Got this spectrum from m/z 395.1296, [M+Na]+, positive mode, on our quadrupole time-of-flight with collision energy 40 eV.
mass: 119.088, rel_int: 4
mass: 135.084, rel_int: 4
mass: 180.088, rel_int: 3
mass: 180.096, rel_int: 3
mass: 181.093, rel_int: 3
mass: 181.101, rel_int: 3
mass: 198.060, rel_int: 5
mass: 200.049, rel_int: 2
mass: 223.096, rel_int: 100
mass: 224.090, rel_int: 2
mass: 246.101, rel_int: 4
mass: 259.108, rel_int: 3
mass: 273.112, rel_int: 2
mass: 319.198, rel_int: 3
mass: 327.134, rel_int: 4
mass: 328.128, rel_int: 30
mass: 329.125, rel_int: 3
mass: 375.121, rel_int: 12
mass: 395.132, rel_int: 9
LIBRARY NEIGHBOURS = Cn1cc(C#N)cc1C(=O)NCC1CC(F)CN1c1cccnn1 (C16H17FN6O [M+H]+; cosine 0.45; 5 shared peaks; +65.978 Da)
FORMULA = C19H18F2N4O2
FRAGMENTS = 375.121 C19H17FN4NaO2+; 223.096 C11H12N4Na+
NEUTRAL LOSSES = FH (hydrogen fluoride) to 375.121
SMILES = O=C(c1cccc(OC(F)F)c1)N1CCC(c2nnc3ccccn23)CC1
